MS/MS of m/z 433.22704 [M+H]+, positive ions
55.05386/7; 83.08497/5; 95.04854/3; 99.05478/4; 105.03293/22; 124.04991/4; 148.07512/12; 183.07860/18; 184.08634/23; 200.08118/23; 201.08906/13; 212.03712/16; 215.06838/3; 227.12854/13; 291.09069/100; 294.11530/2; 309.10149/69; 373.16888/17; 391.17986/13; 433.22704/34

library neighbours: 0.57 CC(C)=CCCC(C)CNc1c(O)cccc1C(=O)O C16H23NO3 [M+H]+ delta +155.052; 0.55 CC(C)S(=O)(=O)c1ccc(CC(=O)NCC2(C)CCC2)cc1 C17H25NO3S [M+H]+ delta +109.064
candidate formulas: C21H40Cl2F2S (+0.4 ppm), C22H32N4O3S (+0.6 ppm), C12H33N8O7P (-2.8 ppm), C21H37ClN2O3S (-3.7 ppm); 64 CHNOPSFCl formulas within 5 ppm
formula: C22H32N4O3S
fragments: 309.10149 C13H17N4O3S+; 291.09069 C13H15N4O2S+; 200.08118 C11H10N3O+; 184.08634 C11H10N3+; 105.03293 C7H5O+
smiles: CCN(C1CCCCC1)S(=O)(=O)c1ccc(C(=O)Nc2cc(C)nn2C(C)C)cc1
instrument: Orbitrap ID-X
collision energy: NCE 20/30/45/60 merged
